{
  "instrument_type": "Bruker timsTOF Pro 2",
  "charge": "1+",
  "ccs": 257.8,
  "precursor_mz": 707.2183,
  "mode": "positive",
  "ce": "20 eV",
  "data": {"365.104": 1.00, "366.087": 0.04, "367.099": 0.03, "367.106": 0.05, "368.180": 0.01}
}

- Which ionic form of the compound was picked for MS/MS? [2M+Na]+
- Which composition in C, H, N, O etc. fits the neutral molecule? C17H18N4O2S
- Which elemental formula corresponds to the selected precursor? C34H36N8NaO4S2+
